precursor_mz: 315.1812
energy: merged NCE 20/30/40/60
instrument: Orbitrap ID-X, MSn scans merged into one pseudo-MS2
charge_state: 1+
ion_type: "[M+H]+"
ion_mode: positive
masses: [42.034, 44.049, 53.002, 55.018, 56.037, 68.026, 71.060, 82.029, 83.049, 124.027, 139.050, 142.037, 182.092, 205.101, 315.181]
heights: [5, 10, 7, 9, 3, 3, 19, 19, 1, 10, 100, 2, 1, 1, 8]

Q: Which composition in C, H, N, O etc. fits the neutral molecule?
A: C17H22N4O2
Q: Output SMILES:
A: COc1nn(C)cc1C(=O)N1CCN(Cc2ccccc2)CC1
